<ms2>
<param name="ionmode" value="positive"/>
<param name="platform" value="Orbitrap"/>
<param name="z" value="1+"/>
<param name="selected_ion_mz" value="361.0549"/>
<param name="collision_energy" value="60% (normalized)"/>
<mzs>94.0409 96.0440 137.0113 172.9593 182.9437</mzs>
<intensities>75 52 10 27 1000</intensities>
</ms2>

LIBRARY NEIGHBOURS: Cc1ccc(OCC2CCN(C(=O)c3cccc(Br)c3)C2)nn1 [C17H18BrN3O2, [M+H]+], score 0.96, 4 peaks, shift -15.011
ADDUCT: [M+H]+
NEUTRAL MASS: 360.0473
FORMULA: C17H17BrN2O2
FRAGMENTS: 182.9437 C7H4BrO+; 96.0440 C5H6NO+; 94.0409 C6H6O+
SMILES: O=C(c1ccccc1Br)N1CCC(COc2ccccn2)C1
